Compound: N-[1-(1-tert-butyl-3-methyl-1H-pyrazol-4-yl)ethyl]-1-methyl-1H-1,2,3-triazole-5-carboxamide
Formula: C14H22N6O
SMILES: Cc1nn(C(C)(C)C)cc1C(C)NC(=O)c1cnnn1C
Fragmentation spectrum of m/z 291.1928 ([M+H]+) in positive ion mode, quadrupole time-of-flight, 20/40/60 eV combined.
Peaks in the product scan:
[109.077,100%] / [235.131,84%] / [127.062,15%] / [83.061,6%] / [153.078,6%] / [82.030,4%] / [152.083,3%] / [84.057,3%] / [82.066,2%]
